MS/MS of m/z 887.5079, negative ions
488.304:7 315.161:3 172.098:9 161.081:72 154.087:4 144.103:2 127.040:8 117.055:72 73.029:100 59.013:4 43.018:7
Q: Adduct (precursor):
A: [M+HCOO]-
Q: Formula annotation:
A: C43H74N2O14
Q: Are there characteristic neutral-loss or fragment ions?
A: 59.013 = acetate or sugar cross-ring ion
Q: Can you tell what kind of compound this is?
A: Carbohydrates and carbohydrate conjugates
Q: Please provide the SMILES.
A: COC1C(O)CC(=O)OC(C)CC=CC=CC(OC2CCC(N(C)C)C(C)O2)C(C)CC(CC=O)C1OC1OC(C)C(OC2CC(C)(O)C(O)C(C)O2)C(N(C)C)C1O
Q: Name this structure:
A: Spiramycin
Q: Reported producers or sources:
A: Streptomyces ambofaciens, Streptomyces albofaciens
Q: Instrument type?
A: Orbitrap ID-X
Q: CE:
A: NCE 20
